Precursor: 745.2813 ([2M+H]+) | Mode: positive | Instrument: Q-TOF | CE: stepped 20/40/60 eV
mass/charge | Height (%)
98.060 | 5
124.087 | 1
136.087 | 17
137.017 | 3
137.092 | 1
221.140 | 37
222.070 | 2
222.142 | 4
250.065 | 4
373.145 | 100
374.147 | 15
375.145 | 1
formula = C17H20N6O2S
fragments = 221.140 C11H17N4O+, 136.087 C7H10N3+, 98.060 C5H8NO+
smiles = Cn1c(CN2CCOCC2c2nc(-c3cccs3)no2)nnc1C1CC1
